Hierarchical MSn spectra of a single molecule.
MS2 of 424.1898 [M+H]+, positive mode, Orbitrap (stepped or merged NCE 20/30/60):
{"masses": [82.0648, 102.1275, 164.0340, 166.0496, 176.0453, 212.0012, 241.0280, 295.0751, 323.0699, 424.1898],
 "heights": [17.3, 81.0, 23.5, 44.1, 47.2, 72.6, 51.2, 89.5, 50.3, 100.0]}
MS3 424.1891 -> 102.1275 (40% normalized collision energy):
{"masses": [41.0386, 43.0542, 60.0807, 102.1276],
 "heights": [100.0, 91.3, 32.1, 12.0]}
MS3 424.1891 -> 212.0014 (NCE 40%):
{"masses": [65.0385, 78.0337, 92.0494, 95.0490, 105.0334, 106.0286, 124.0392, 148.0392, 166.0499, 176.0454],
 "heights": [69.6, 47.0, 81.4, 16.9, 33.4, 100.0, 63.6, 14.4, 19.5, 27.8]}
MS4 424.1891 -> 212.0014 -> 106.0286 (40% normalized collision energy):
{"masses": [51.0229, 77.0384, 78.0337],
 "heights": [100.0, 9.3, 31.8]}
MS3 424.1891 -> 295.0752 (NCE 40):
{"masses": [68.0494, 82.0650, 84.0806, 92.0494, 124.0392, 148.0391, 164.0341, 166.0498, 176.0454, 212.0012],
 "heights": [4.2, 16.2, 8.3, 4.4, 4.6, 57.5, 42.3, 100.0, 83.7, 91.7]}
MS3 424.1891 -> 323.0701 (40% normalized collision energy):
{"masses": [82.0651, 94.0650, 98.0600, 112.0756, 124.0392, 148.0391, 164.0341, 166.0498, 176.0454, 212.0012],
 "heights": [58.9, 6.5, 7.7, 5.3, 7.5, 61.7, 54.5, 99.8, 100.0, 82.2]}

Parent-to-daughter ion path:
C20H30N3O5S+ -(C14H14N2O5S)-> C6H16N+
C20H30N3O5S+ -(C12H24N2O)-> C8H6NO4S+ -(C2H2O3S)-> C6H4NO+
C20H30N3O5S+ -(C7H15NO)-> C13H15N2O4S+
C20H30N3O5S+ -(C6H15N)-> C14H15N2O5S+
formula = C20H29N3O5S
smiles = CCCN(CCC)C(=O)C1CCN(S(=O)(=O)c2ccc3c(c2)NC(=O)CO3)CC1
